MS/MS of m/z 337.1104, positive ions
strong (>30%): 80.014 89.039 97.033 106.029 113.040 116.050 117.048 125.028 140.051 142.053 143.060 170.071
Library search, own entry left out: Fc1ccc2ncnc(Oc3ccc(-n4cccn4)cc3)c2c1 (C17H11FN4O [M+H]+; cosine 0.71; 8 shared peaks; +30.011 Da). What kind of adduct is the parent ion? [M+H]+. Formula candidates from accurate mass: C18H13FN4O2 (+2.6 ppm), C14H18F2O7 (+3.2 ppm), C10H17F5N4OS (-3.6 ppm), C13H16N6O3S (+7.9 ppm); 84 CHNOPSFCl formulas within 10 ppm. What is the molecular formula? C18H13FN4O2. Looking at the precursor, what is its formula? C18H14FN4O2+. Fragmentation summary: 143.060 C9H7N2+; 142.053 C9H6N2+. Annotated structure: COc1cc2c(Oc3ccc(-n4cccn4)cc3)ncnc2cc1F. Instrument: Bruker timsTOF Pro 2. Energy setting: 60 eV. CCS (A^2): 184.0.
